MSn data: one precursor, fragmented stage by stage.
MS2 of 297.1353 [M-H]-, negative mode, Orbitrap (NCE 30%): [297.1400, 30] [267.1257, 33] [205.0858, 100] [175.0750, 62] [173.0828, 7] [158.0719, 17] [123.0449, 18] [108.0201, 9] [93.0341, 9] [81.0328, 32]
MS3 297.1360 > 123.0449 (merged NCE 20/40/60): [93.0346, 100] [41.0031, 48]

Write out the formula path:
C16H17N4O2- -(C9H10N4)-> C7H7O2-
1. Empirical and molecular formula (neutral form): C16H18N4O2
2. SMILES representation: O=C(Nc1cnn(Cc2ccncc2)c1)C1CC12CCOC2
